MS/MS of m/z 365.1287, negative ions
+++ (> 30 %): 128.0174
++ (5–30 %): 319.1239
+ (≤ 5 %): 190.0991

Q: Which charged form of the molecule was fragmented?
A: [M+HCOO]-
Q: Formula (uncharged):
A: C15H20N4O2S
Q: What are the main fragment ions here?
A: 319.1239 C15H19N4O2S-, 128.0174 C5H6NOS-
Q: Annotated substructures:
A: amide, pyridine, thiazole
Q: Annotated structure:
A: Cc1sc(=O)n(CCC(=O)NCCNc2ccccn2)c1C
Q: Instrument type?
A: Bruker timsTOF Pro 2
Q: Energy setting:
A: stepped 20/40/60 eV
Q: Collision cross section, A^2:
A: 185.3
